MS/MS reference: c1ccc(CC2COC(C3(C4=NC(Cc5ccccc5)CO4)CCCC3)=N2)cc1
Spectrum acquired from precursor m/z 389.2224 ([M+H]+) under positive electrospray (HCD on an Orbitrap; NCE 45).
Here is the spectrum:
[117.0695, 100] = C9H9+|[91.0538, 64] = C7H7+
[255.1493, 33] = C16H19N2O+|[105.0695, 12] = C8H9+
[389.2232, 6] = C25H29N2O2+|[139.0862, 5] = C7H11N2O+
[96.0803, 5] = C6H10N+|[111.0912, 3] = C6H11N2+
[94.0647, 3] = C6H8N+|[228.1384, 2] = C15H18NO+
